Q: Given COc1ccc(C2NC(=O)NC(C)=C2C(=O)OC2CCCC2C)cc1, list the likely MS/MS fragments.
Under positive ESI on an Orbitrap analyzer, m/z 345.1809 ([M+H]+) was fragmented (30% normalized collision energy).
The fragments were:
Tall [over 30%]: m/z 202.0863 [C12H12NO2+], 220.0969 [C12H14NO3+], 203.0703 [C12H11O3+]
Medium [5 to 30%]: m/z 174.0913 [C11H12NO+], 246.0761 [C13H12NO4+], 161.0596 [C10H9O2+], 136.0756 [C8H10NO+], 245.0921 [C13H13N2O3+], 159.0803 [C11H11O+], 162.0548 [C9H8NO2+], 185.0598 [C12H9O2+], 263.1022 [C13H15N2O4+], 83.0853 [C6H11+]
Short [up to 5%]: m/z 228.0657 [C13H10NO3+], 176.1068 [C11H14NO+], 155.0448 [C6H7N2O3+], 345.1790, 302.1753 [C18H24NO3+]
